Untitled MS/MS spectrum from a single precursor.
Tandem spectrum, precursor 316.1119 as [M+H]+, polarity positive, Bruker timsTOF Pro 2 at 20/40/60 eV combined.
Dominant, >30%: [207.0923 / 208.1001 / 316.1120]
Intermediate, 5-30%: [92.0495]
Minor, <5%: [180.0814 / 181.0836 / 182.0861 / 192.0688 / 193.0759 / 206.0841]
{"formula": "C16H17N3O2S", "smiles": "Cc1ccn2cc(-c3ccc(S(=O)(=O)N(C)C)cc3)nc2c1"}
